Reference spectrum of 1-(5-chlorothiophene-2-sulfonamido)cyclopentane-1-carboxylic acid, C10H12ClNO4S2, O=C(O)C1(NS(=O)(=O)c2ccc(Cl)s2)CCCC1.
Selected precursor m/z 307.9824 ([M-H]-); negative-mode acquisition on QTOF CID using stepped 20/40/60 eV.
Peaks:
Big peaks: [80.981,116.958,159.953,180.919,195.930,307.983]
Mid-size peaks: [77.966]
CCS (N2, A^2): 161.3
